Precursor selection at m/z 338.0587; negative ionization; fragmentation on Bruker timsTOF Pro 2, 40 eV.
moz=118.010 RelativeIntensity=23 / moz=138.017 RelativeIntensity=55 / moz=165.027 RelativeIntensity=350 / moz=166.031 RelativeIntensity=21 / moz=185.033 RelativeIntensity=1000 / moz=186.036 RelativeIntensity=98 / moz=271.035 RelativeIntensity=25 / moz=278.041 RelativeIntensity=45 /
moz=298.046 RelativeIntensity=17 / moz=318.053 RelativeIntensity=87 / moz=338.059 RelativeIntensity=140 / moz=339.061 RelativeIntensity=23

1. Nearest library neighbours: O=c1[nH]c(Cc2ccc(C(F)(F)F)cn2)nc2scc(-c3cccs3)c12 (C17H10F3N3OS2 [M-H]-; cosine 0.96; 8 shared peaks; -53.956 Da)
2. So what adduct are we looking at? [M-H]-
3. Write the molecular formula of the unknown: C15H12F3N3OS
4. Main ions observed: 318.053 C15H10F2N3OS-, 278.041 C15H8N3OS-, 138.017 C7H2F2N-
5. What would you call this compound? 5,6-dimethyl-2-{[5-(trifluoromethyl)pyridin-2-yl]methyl}-3H,4H-thieno[2,3-d]pyrimidin-4-one
6. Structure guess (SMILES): Cc1sc2nc(Cc3ccc(C(F)(F)F)cn3)[nH]c(=O)c2c1C
